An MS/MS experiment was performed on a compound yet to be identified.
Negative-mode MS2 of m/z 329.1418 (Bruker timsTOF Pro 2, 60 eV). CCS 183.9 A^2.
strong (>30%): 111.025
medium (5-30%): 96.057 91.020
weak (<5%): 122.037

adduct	[M-H]-
formula	C17H19FN4O2
smiles	Cc1cc(NC(=O)CCCOc2cccc(F)c2)n(CCC#N)n1
